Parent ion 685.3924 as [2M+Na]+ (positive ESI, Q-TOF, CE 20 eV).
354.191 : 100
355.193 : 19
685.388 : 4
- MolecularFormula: C17H25N5O2
- Top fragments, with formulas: 354.191 C17H25N5NaO2+
